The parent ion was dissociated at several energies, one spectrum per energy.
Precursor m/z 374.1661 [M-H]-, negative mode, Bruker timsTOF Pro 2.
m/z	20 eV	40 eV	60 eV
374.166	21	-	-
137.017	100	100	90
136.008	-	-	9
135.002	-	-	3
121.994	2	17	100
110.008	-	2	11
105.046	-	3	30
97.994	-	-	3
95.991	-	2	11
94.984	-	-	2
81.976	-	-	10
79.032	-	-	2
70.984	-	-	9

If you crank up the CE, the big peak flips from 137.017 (C6H5N2S-) to 121.994 (C5H2N2S-).
FRAGMENTS	137.017 C6H5N2S-, 121.994 C5H2N2S-, 105.046 C6H5N2-
FORMULA	C18H25N5O2S
SMILES	Cc1cn2cc(C(=O)NC3CC4CCC(C3)N4CC(=O)N(C)C)sc2n1
